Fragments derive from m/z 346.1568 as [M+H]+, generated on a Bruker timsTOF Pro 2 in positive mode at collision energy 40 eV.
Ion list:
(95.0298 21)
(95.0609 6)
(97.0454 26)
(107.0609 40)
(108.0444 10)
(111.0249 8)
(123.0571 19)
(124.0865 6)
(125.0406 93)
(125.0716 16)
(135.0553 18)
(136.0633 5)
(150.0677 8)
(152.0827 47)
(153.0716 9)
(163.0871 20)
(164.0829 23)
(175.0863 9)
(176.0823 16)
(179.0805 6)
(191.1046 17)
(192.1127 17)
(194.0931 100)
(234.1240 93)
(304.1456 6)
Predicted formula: C18H20FN3O3
What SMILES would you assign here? CC(=O)N1CCc2c(ncn(CCCOc3ccc(F)cc3)c2=O)C1
